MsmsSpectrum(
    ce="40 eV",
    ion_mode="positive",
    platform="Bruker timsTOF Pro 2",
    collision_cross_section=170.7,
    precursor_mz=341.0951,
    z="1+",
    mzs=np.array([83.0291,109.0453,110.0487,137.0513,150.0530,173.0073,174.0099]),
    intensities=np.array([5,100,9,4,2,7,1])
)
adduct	[M+H]+
formula	C13H16F4N2O2S
smiles	Cc1cc(F)cc(S(=O)(=O)N2CC(N)CCC2C(F)(F)F)c1
